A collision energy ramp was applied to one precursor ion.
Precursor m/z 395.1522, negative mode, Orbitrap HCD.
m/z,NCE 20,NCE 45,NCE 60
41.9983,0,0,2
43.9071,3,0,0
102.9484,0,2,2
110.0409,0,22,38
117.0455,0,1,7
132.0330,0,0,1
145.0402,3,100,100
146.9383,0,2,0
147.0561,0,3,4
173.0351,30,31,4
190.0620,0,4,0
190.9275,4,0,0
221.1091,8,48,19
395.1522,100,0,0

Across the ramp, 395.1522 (C21H20FN4O3-) is the base peak at the low end and 145.0402 (C8H5N2O-) at the high end.
Adduct: [M-H]-
Formula: C21H21FN4O3
Smiles: O=C(Nc1cccc(F)c1)C1CCN(C(=O)Cn2c(=O)[nH]c3ccccc32)CC1
